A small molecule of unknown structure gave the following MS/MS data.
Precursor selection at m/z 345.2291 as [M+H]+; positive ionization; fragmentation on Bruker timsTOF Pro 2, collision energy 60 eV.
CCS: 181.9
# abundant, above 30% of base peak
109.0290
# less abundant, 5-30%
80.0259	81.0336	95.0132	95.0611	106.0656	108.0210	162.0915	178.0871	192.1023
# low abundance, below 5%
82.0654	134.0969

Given [M+H]+, one obtains M = 345.2291 - 1.0073 = 344.2218 Da.
For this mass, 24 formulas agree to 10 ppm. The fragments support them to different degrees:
C16H29FN4O3 -1.6 ppm, 83%
C19H28N4O2 +1.7 ppm, 100%
C17H33N2O3P -3.1 ppm, 83%
Since C19H28N4O2 explains more fragment intensity than any rival, it was chosen (+1.7 ppm, RDBE 8).
Candidate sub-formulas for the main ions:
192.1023 C11H14NO2+, loss of C8H15N3
178.0871 C10H12NO2+, loss of C9H17N3
162.0915 C10H12NO+, loss of C9H17N3O
109.0290 C6H5O2+, loss of C13H24N4
106.0656 C7H8N+, loss of C12H21N3O2
95.0611 C5H7N2+, loss of C14H22N2O2
95.0132 C5H3O2+, loss of C14H26N4
82.0654 C5H8N+, loss of C14H21N3O2
81.0336 C5H5O+, loss of C14H24N4O
Result: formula C19H28N4O2, SMILES CCN(CC)Cc1ccc(C(=O)N2CCCC2Cn2cc(C)cn2)o1
